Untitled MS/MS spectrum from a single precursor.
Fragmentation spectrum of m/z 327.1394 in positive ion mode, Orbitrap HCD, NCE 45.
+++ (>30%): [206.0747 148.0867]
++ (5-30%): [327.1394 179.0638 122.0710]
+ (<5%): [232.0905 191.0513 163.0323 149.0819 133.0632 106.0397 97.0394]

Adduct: [M+H]+
Formula: C16H18N6S
Smiles: CCc1nc(N2CCN(c3ncccn3)CC2)c2ccsc2n1
